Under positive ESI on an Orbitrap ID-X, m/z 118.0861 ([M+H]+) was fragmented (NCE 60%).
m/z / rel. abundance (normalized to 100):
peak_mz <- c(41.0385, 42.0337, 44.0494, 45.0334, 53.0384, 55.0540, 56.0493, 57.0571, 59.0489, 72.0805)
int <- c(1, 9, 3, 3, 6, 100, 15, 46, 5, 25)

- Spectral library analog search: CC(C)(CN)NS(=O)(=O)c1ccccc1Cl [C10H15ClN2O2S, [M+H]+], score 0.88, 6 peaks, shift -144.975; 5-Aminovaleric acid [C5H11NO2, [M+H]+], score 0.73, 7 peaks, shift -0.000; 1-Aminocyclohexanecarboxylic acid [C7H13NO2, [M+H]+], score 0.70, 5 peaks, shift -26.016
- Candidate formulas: C5H11NO2 (-1.3 ppm)
- From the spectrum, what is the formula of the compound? C5H11NO2
- Motif-indicating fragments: 72.0805 = valine immonium
- What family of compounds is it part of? Carboxylic acids and derivatives / Amino acids, peptides, and analogues
- Origin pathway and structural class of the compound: Amino acids and Peptides; Small peptides
- Please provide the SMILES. CC(C)C(N)C(=O)O
- Annotated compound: L-valine
- Natural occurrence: Caenorhabditis elegans, Pisum sativum and 25 more
